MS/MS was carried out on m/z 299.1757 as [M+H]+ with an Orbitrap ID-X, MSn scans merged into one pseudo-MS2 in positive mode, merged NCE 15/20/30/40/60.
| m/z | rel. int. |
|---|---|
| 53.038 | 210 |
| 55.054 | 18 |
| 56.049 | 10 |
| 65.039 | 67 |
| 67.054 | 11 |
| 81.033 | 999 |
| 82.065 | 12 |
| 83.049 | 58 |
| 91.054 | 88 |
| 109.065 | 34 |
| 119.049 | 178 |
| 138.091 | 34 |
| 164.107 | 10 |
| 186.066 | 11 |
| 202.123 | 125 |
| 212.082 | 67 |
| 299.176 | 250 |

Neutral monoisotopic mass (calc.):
298.1681
Possible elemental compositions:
C18H22N2O2 (+1.0 ppm), C10H26N4O4S (+3.2 ppm), C16H27O3P (-4.6 ppm); 12 CHNOPSFCl formulas within 5 ppm
Identify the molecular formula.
C18H22N2O2
Structural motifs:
amide; secondary amine; benzene ring; piperidine; furan
Structure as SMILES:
Cc1ccc(C(=O)N2CCC(NCc3ccco3)CC2)cc1
